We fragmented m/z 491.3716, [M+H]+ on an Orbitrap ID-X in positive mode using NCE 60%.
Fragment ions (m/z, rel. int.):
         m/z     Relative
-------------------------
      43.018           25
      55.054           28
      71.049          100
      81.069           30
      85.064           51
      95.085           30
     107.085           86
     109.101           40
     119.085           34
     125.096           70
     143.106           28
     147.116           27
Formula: C30H50O5
Proposed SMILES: C1(C)(C2C(O)CC3(C)C4CC(O)C5C(C)(C)C(O)CCC56CC46CCC23C)CCC(C(C)(C)O)O1
Proper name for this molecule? Cycloastragenol
Source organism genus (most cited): Astragalus
